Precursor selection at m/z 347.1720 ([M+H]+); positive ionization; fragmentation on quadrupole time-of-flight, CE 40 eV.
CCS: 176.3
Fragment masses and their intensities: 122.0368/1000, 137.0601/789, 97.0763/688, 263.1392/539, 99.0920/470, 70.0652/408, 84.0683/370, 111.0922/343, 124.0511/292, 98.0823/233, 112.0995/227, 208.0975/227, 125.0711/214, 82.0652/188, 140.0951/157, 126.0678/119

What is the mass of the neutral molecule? 346.1641
Precursor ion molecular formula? C17H23N4O4+
What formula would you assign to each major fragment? 137.0601 C8H9O2+, 122.0368 C5H4N3O+, 97.0763 C5H9N2+
Note: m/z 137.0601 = C8H9O2+
Precursor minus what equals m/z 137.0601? C9H14N4O2
Neutral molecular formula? C17H22N4O4
RDBE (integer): 9
Groups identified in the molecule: amide; methoxy; tertiary amine; benzene ring; piperazine
What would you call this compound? 2-(2-methoxyphenoxy)-1-{4-[(5-methyl-1,2,4-oxadiazol-3-yl)methyl]piperazin-1-yl}ethan-1-one
Structure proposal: COc1ccccc1OCC(=O)N1CCN(Cc2noc(C)n2)CC1
